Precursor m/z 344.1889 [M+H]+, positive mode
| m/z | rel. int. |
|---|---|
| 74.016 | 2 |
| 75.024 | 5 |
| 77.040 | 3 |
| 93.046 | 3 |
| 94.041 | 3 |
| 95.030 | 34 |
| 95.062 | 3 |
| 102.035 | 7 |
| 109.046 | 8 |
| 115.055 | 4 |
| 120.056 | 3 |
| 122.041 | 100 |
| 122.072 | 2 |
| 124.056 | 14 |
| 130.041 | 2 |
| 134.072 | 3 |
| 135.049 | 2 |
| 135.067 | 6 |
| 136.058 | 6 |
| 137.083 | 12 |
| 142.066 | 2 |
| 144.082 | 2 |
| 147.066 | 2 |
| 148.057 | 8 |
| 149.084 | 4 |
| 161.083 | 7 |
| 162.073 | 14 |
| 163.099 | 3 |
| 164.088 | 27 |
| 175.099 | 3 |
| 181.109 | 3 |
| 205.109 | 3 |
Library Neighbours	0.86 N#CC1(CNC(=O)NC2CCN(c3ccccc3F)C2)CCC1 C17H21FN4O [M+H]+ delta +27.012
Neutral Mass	343.1808
Formula	C18H22FN5O
Precursor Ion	C18H23FN5O+
Fragments	164.088 C10H11FN+; 162.073 C10H9FN+; 148.057 C9H7FN+; 135.067 C6H7N4+; 124.056 C7H7FN+; 122.041 C7H5FN+; 109.046 C7H6F+; 95.030 C6H4F+
Diagnostic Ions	109.046 = fluorobenzyl
Smiles	Fc1ccccc1N1CCC(Nc2ccnc(N3CCOCC3)n2)C1
Instrument	Bruker timsTOF Pro 2
Collision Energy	60 eV
Ccs	188.0
